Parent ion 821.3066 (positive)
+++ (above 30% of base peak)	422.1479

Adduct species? [2M+Na]+. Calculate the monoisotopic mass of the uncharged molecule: 399.1583. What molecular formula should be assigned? C24H21N3O3. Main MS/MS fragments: 422.1479 C24H21N3NaO3+. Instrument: Bruker timsTOF Pro 2. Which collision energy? 60 eV. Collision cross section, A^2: 276.7.
